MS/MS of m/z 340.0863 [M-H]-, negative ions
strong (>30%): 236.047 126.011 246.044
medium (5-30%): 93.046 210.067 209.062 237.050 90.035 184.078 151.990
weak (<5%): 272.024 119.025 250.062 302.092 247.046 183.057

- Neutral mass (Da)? 341.0931
- Which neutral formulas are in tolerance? C18H16ClN3O2 (+1.4 ppm), C8H14ClF2N9O2 (+2.6 ppm), C15H20Cl2F3N (+3.2 ppm), C19H11N5O2 (+6.7 ppm), C16H15ClF3N3 (+8.6 ppm); 78 CHNOPSFCl formulas within 10 ppm
- Which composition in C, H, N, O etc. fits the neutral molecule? C18H16ClN3O2
- Precursor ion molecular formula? C18H15ClN3O2-
- Fragment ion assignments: 246.044 C12H9ClN3O-; 236.047 C13H6N3O2-; 126.011 C6H5ClN-
- Any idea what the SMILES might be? C#CCCCC(=O)Nc1ccc(C(=O)Nc2cccnc2)c(Cl)c1
- Instrument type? Bruker timsTOF Pro 2
- Which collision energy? 40 eV
- Collision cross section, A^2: 186.9
